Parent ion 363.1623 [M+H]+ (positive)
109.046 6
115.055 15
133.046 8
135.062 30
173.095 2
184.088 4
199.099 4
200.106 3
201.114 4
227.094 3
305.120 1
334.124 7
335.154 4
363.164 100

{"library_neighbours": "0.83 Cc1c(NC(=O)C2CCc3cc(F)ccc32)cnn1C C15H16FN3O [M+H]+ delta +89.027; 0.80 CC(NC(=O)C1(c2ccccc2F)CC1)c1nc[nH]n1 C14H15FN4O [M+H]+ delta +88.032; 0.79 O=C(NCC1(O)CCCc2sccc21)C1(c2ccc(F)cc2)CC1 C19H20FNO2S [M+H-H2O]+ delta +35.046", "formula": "C21H19FN4O", "diagnostic_ions": "109.046 = fluorobenzyl", "name": "N-[3-(3-cyclopropyl-1H-1,2,4-triazol-5-yl)phenyl]-1-(3-fluorophenyl)cyclopropane-1-carboxamide", "smiles": "O=C(Nc1cccc(-c2nc(C3CC3)n[nH]2)c1)C1(c2cccc(F)c2)CC1", "instrument": "Bruker timsTOF Pro 2", "collision_energy": "stepped 20/40/60 eV", "ccs": "198.9"}
